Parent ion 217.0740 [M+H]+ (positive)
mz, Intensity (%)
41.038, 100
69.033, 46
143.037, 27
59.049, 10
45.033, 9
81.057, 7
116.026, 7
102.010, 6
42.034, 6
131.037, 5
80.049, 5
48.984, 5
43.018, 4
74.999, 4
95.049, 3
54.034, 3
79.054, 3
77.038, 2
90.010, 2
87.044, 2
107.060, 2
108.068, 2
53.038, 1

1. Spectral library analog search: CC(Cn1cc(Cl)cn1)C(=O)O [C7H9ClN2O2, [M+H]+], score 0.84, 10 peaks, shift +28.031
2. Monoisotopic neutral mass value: 216.0666
3. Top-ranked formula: C9H13ClN2O2
4. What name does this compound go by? 3-(4-chloro-3,5-dimethyl-1H-pyrazol-1-yl)-2-methylpropanoic acid
5. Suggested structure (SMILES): OC(=O)C(C)Cn1nc(C)c(Cl)c1C
6. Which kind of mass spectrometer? Orbitrap ID-X
7. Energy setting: NCE 60%
